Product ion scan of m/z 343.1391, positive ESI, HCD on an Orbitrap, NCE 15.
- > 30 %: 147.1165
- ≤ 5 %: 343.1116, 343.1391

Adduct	[M+H]+
Candidate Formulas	C12H19ClN8O2 (-0.4 ppm), C18H19FN4S (+1.1 ppm), C13H14N10O2 (+5.0 ppm); 33 CHNOPSFCl formulas within 5 ppm
Formula	C18H19FN4S
Precursor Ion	C18H20FN4S+
Fragments	147.1165 C11H15+
Smiles	C(Sc1nnnn1-c1ccccc1F)c1ccc(C(C)(C)C)cc1
